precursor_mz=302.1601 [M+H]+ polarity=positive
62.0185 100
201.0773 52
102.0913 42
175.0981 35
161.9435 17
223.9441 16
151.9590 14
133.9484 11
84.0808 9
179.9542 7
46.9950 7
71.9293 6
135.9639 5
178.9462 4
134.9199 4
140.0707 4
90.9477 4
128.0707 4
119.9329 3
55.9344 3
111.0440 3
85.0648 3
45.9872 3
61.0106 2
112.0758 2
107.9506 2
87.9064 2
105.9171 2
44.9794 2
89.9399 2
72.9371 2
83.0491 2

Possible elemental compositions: C14H23NO6 (+0.9 ppm), C8H24FN7S2 (+3.2 ppm), C15H19N5O2 (-3.5 ppm); 13 CHNOPSFCl formulas within 5 ppm
Suggest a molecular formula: C15H19N5O2
Which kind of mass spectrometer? Orbitrap ID-X
CE: NCE 30
